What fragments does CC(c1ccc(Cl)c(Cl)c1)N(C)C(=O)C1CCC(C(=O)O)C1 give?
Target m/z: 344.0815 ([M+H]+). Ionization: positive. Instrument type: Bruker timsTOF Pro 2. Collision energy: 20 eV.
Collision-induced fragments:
strong (>30%): 154.087 [C8H12NO2+] 172.992 [C8H7Cl2+] 326.071 [C16H18Cl2NO2+]
medium (5-30%): 126.092 [C7H12NO+] 172.097 [C8H14NO3+] 344.082 [C16H20Cl2NO3+]
CCS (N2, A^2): 180.1
